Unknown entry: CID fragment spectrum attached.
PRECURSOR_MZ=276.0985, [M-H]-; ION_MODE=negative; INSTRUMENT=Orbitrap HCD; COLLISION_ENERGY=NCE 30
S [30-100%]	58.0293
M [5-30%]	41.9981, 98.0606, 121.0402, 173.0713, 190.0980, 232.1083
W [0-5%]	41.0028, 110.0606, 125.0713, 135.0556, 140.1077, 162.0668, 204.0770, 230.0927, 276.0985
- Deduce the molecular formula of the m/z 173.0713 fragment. C10H9N2O-
- Fingerprint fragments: 41.9981 = cyanate
- what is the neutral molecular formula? C13H15N3O4
- Annotated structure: CC(=O)NC1CCN(C(=O)c2ccc(C(=O)O)nc2)C1
